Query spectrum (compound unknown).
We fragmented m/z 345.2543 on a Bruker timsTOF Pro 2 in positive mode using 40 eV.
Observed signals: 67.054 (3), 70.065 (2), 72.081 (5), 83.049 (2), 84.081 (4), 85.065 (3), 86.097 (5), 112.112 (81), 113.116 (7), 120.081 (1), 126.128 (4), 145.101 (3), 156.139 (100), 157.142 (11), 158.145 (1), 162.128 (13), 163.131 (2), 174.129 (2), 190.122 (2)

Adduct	[M+H]+
Formula	C21H32N2O2
Smiles	CC(C)C(NC1CCOCC1)C(=O)N1CC(c2ccccc2)CC1C
